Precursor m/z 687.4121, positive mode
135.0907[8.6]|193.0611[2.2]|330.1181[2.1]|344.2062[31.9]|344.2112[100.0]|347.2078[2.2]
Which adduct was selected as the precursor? [2M+H]+
What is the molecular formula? C18H25N5O2
Unsaturation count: 9
Which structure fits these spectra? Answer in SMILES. CCn1cnc2c1CCN(C(=O)c1nn(C)c3c1CC(C)OC3C)C2
Instrument: Bruker timsTOF Pro 2
Which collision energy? 40 eV
CCS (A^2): 261.0
